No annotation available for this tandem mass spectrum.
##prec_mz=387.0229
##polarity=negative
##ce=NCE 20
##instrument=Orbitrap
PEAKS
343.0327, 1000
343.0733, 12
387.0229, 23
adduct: [M-H]-
neutral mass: 388.0310
formula: C19H17BrO4
groups: carboxylic acid, methoxy, benzene ring, furan, aryl bromide
smiles: COc1cccc(C(C)(C)c2oc3cc(Br)ccc3c2C(=O)O)c1
